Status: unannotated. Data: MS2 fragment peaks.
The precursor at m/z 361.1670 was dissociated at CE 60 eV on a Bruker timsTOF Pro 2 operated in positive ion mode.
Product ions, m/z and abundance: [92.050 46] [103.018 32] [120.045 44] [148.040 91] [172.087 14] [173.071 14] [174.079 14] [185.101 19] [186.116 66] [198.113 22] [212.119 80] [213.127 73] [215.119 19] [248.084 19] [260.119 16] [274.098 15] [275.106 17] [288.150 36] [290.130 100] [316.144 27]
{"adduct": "[M+H]+", "neutral_mass": "360.1586", "formula": "C21H20N4O2", "smiles": "NC(=O)c1cccc(C(=O)Nc2ccc(-c3cn4c(n3)CCCC4)cc2)c1"}
